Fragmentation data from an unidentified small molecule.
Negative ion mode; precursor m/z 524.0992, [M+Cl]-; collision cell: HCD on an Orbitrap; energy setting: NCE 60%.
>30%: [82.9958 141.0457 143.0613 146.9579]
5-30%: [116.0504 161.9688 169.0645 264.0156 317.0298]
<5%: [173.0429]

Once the [M+Cl]- adduct is accounted for, M = 524.0992 - 34.9694 = 489.1298 Da.
Mass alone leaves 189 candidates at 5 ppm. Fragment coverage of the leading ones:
C20H26F2N3O5PS -0.2 ppm, 98%
C16H25FN9O2PS2 +0.8 ppm, 100%
C25H23N5O2S2 +1.0 ppm, 100%
Tie-break: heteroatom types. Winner C25H23N5O2S2 (+1.0 ppm, RDBE 17); runner-up C16H25FN9O2PS2 needs more element kinds.
MS2 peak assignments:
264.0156 C12H10NO2S2-, loss of C13H13ClN4
169.0645 C10H7N3-, loss of C15H16ClN2O2S2
161.9688 C4H4NO2S2-, loss of C21H19ClN4
146.9579 C4H3O2S2-, loss of C21H20ClN5
143.0613 C9H7N2-, loss of C16H16ClN3O2S2
141.0457 C9H5N2-, loss of C16H18ClN3O2S2
116.0504 C8H6N-, loss of C17H17ClN4O2S2
82.9958 C4H3S-, loss of C21H20ClN5O2S
Annotated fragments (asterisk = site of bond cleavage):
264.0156 *C(Cc1ccccc1)N(*)S(=O)(=O)c1cccs1
161.9688 *N(*)S(=O)(=O)c1cccs1
146.9579 *S(=O)(=O)c1cccs1
116.0504 *Cc1cc(C#N)ccc1*
This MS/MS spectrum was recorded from N#Cc1ccc2c(c1)CN(S(=O)(=O)c1cccs1)C(Cc1ccccc1)CN2Cc1cnc[nH]1, which has the formula C25H23N5O2S2.
The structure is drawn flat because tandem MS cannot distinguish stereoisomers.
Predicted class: Benzodiazepines / 1,4-benzodiazepines
